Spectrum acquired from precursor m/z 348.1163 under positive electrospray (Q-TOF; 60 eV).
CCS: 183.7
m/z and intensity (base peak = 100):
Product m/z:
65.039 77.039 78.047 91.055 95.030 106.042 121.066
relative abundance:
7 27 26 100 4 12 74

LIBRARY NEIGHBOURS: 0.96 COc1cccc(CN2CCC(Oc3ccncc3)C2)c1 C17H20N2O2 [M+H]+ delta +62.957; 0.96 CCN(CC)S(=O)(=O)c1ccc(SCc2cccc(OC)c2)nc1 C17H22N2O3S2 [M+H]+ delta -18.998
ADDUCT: [M+H]+
NEUTRAL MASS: 347.1081
FORMULA: C17H15F2N3O3
FRAGMENTS: 95.030 C6H4F+; 77.039 C6H5+; 65.039 C5H5+
GROUPS: methoxy; benzene ring
SMILES: COc1cccc(CNc2nnc(-c3cccc(OC(F)F)c3)o2)c1
